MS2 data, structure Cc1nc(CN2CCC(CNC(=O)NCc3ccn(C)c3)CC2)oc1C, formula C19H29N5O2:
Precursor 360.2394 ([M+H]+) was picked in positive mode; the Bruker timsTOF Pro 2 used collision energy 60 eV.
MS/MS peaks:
Mass	RA
67.0549	0.02
78.0344	0.04
82.0657	0.04
93.0578	0.05
94.0656	1.00
110.0605	0.26
110.0969	0.12
153.1027	0.31
Collision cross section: 193.1
